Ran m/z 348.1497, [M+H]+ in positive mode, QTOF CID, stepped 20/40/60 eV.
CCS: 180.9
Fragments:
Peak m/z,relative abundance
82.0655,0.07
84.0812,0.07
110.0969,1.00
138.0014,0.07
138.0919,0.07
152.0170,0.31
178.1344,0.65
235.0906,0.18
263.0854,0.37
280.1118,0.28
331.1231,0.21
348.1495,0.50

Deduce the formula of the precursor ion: C16H22N5O2S+. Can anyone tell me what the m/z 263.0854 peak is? C13H15N2O2S+. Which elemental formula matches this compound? C16H21N5O2S. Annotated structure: CC(C(=O)Nc1sccc1C(N)=O)N1CCCC1Cn1cccn1.
